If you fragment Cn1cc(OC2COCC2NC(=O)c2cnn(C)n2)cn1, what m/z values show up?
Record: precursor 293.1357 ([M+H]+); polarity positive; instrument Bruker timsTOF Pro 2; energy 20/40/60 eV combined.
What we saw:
{"peaks": [[83.024, 14], [110.035, 100], [111.056, 12], [127.062, 5], [139.087, 7], [149.072, 16], [165.078, 5], [167.082, 61], [179.094, 9], [249.110, 5], [275.126, 8], [293.137, 25]]}
Ion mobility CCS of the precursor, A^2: 168.4
